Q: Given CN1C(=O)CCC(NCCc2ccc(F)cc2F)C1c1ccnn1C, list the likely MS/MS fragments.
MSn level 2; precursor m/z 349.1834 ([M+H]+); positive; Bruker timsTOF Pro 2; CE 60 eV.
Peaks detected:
S, >30%	101.039 [C8H5+]; 121.045 [C8H6F+]; 141.052 [C8H7F2+]
M, 5-30%	75.023 [C6H3+]; 95.029 [C6H4F+]; 95.061; 129.045
W, <5%	74.015; 115.036 [C6H5F2+]; 127.036 [C7H5F2+]; 134.072; 139.036 [C8H5F2+]
Collision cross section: 178.7
